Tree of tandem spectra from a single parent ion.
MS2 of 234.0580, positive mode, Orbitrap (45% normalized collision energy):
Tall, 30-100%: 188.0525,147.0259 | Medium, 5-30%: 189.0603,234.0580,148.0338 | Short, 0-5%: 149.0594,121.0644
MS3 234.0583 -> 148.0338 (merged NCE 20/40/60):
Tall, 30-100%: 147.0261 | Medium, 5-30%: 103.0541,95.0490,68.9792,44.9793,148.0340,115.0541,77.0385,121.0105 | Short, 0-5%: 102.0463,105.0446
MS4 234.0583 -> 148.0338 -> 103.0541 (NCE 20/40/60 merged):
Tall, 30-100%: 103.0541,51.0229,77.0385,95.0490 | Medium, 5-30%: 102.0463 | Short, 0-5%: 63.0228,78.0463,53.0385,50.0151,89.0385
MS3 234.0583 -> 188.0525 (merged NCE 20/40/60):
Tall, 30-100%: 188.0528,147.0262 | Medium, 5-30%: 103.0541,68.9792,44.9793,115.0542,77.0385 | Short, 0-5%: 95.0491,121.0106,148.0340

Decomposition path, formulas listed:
C12H12NO2S+ -(CH2O2)-> C11H10NS+
Adduct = [M+H]+
Formula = C12H11NO2S
Name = 2-[4-(2-methyl-1,3-thiazol-4-yl)phenyl]acetic acid
Smiles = Cc1nc(-c2ccc(CC(=O)O)cc2)cs1
